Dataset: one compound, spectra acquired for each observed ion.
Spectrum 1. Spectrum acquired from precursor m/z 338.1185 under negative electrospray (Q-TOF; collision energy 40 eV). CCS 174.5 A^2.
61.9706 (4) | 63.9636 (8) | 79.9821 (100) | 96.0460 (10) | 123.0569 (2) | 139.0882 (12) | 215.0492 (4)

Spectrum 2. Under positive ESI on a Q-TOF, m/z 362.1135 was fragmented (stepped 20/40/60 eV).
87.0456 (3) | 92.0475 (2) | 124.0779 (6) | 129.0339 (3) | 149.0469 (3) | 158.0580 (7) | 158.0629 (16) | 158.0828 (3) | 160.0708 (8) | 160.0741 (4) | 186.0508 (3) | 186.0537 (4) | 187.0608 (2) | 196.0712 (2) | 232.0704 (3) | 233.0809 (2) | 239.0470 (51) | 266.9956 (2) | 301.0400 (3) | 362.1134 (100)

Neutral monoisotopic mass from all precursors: 339.1258 from 338.1185 as [M-H]-, 339.1243 from 362.1135 as [M+Na]+.
Which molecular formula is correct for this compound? C15H21N3O4S. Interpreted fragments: from the [M+Na]+ precursor, 239.0470 C8H12N2NaO3S+, 160.0741 C8H11NNaO+, 158.0629 C7H12NOS+, 158.0580 C8H9NNaO+. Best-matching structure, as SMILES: Cc1noc(C)c1C(C)NS(=O)(=O)N1CCCC1c1ccco1. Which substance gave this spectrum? N-[1-(3,5-dimethyl-1,2-oxazol-4-yl)ethyl]-2-(furan-2-yl)pyrrolidine-1-sulfonamide.
